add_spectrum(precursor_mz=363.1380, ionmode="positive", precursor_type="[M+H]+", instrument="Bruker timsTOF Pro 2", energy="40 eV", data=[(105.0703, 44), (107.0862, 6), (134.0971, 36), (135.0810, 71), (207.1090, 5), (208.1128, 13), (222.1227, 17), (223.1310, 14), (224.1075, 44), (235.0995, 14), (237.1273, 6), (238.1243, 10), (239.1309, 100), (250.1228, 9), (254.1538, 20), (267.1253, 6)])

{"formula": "C18H22N2O4S", "fragments": "267.1253 C17H17NO2+, 254.1538 C17H20NO+, 250.1228 C17H16NO+, 238.1243 C16H16NO+, 237.1273 C17H17O+, 135.0810 C9H11O+, 134.0971 C9H12N+, 105.0703 C8H9+", "smiles": "O(C)c1ccc(C)cc1CC(=O)Nc1cc(S(N)(=O)=O)cc(C)c1C"}
